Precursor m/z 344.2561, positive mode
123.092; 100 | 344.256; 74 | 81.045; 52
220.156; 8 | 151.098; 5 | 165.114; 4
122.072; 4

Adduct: [M+H]+
Formula: C18H29N7
Smiles: CCCn1cc(CN2CCCN(c3ccnc(N(C)C)n3)CC2)cn1
Instrument: Bruker timsTOF Pro 2
Collision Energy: 20/40/60 eV combined
Ccs: 178.4
